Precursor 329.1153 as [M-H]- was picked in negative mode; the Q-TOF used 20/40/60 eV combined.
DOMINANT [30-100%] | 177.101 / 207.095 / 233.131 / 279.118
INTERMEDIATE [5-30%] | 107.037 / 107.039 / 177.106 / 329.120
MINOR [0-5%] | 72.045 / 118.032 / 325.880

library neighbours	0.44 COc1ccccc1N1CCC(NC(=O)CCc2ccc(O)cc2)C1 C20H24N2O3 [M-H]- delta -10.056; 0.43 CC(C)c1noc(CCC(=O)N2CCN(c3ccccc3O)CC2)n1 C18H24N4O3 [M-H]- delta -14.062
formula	C15H20F2N2O2S
groups	amide, aniline nitrogen, thioether, benzene ring, pyrrolidine
smiles	CSC(C)C(=O)NC1CCN(c2ccccc2OC(F)F)C1
